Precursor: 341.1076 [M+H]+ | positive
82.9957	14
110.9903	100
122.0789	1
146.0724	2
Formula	C17H16N4O2S
Rdbe	12
Smiles	O=C(c1ccsc1)N1CCOCC1c1ncnn1-c1ccccc1
Name	3-(1-phenyl-1H-1,2,4-triazol-5-yl)-4-(thiophene-3-carbonyl)morpholine
Instrument	Bruker timsTOF Pro 2
Collision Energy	60 eV
Ccs	175.2
